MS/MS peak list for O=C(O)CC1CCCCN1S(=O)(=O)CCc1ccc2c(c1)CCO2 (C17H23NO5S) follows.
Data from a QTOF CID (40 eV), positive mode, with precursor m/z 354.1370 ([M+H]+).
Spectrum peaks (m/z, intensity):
121.0646: 100; 189.1293: 53; 94.0406: 25; 211.0350: 20; 170.1203: 15; 150.0559: 14; 159.1176: 11; 139.0612: 10; 129.0707: 6; 167.0267: 4
Collision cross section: 185.4
